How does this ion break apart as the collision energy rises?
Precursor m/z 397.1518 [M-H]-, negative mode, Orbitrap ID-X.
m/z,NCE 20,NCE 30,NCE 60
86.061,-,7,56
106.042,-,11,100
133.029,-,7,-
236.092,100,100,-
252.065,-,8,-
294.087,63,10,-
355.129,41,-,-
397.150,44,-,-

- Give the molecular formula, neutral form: C20H22N4O5
- Can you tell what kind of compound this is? Depsides and depsidones
- Name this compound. Camostat Mesilate
- Report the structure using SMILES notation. CN(C)C(=O)COC(=O)Cc1ccc(OC(=O)c2ccc(N=C(N)N)cc2)cc1
